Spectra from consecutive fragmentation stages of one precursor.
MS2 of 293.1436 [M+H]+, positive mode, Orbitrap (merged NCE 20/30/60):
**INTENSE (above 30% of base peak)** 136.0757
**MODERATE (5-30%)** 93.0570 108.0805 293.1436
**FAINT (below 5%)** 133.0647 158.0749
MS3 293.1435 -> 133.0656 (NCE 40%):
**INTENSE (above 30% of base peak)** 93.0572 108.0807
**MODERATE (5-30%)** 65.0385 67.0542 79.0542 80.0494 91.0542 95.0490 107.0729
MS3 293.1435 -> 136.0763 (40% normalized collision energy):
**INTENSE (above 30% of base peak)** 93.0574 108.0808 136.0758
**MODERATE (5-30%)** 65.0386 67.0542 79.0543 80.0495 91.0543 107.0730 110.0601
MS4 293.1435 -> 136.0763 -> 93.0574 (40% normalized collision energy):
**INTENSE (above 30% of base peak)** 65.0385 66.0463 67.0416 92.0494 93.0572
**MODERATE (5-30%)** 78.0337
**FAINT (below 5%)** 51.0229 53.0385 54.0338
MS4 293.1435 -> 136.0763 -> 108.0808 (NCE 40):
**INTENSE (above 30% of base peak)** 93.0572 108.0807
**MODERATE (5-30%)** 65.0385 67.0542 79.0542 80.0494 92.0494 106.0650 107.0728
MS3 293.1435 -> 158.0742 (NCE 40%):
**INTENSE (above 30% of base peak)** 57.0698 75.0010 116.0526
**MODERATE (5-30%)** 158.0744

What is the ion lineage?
C14H21N4OS+ -(C6H11N3S)-> C8H10NO+ -(C2H3O)-> C6H7N+
C14H21N4OS+ -(C6H11N3S)-> C8H10NO+ -(CO)-> C7H10N+
C14H21N4OS+ -(C8H9NO)-> C6H12N3S+
1. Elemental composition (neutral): C14H20N4OS
2. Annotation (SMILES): Cc1cc(C)c(CNc2nc(C(C)(C)C)ns2)c(=O)[nH]1
